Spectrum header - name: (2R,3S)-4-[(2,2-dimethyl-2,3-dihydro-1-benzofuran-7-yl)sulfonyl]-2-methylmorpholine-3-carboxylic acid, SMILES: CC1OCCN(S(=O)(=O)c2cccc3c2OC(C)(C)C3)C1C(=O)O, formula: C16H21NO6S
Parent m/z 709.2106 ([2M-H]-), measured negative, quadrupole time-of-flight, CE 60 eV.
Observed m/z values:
# S > 30 %
310.113 266.086 211.043 210.036 162.069
# M 5–30 %
163.078 147.087 147.081 146.074 119.051
Ion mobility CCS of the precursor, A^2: 245.8
